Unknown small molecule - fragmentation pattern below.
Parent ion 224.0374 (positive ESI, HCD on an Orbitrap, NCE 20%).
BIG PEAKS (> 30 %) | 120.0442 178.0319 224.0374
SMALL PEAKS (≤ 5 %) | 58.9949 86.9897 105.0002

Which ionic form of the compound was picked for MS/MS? [M+H]+
Top-ranked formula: C10H9NO3S
Propose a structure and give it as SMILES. O=C(O)C1CSC(c2ccccc2O)=N1
Name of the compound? Dihydroaeruginoic acid
